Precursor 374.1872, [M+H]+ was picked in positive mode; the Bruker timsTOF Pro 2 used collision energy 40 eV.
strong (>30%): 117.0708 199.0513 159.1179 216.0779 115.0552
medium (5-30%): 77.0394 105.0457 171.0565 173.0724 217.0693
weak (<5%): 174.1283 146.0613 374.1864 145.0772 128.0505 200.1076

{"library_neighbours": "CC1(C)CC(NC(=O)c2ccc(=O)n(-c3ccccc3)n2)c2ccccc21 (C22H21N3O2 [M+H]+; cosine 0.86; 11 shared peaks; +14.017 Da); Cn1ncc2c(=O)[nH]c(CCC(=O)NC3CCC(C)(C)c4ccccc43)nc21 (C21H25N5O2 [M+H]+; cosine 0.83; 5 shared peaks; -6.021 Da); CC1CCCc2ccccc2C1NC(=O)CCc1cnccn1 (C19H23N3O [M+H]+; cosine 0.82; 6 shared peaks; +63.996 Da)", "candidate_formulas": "C23H23N3O2 (+2.4 ppm), C13H30ClFN5O2P (-2.8 ppm), C12H31N5O4S2 (-4.9 ppm); 67 CHNOPSFCl formulas within 10 ppm", "formula": "C23H23N3O2", "diagnostic_ions": "77.0394 = phenyl", "smiles": "CC(C)c1ccc2c(c1)C(NC(=O)c1ccc(=O)n(-c3ccccc3)n1)CC2", "name": "6-oxo-1-phenyl-N-[6-(propan-2-yl)-2,3-dihydro-1H-inden-1-yl]-1,6-dihydropyridazine-3-carboxamide"}
